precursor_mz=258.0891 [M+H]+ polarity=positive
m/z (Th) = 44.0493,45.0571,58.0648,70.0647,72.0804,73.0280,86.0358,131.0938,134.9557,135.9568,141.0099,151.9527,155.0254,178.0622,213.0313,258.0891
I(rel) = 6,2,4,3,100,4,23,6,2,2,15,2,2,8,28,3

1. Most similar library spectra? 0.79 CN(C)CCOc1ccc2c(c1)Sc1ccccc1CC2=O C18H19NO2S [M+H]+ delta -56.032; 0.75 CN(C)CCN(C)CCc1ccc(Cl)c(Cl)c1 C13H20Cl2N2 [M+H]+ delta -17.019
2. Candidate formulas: C12H16ClNO3 (-0.2 ppm), C11H16NO4P (+0.5 ppm), C7H17Cl2N5O (+3.1 ppm), C13H11F4N (-3.7 ppm); 12 CHNOPSFCl formulas within 5 ppm
3. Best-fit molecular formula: C12H16ClNO3
4. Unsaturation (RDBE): 5
5. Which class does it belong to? Phenoxyacetic acid derivatives
6. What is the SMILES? CN(C)CCOC(=O)COc1ccc(Cl)cc1
7. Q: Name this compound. meclofenoxate
8. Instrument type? Orbitrap ID-X
9. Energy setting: 30% (normalized)
